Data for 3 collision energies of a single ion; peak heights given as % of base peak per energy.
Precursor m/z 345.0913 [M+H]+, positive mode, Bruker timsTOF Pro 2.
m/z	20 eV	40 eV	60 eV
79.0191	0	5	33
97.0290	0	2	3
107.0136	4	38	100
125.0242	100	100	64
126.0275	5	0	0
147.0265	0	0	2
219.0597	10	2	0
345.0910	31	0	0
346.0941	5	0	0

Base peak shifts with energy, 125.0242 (C6H5O3+) first, then 107.0136 (C6H3O2+) at the top of the ramp.
FRAGMENTS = 219.0597 C11H11N2OS+, 125.0242 C6H5O3+, 107.0136 C6H3O2+, 79.0191 C5H3O+
FORMULA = C17H16N2O4S
SMILES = CC1CCc2c(sc3ncn(Cc4cc(C(=O)O)co4)c(=O)c23)C1
